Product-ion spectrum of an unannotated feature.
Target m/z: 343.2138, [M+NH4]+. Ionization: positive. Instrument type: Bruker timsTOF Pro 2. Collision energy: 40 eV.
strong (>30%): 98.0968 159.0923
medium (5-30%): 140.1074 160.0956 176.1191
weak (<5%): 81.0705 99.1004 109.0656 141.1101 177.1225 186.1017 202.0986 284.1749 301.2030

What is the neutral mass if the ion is [M+NH4]+? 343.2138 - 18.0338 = 325.1800 Da.
Of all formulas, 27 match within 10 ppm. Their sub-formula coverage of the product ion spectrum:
C16H24FN3O3 -0.6 ppm, 97%
C19H23N3O2 +2.9 ppm, 97%
C9H21F2N9O2 +4.1 ppm, 96%
Equal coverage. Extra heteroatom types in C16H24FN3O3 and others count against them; C19H23N3O2 stands (+2.9 ppm, RDBE 10).
Here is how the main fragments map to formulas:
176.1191 C10H14N3+, loss of C9H13NO2
159.0923 C10H11N2+, loss of C9H16N2O2
140.1074 C8H14NO+, loss of C11H13N3O
98.0968 C6H12N+, loss of C13H15N3O2
81.0705 C6H9+, loss of C13H18N4O2
The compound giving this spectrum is 2-methyl-8-[(5-phenyl-1,2-oxazol-3-yl)methyl]-2,8-diazaspiro[4.5]decan-1-one, C19H23N3O2, SMILES CN1CCC2(CCN(Cc3cc(-c4ccccc4)on3)CC2)C1=O.
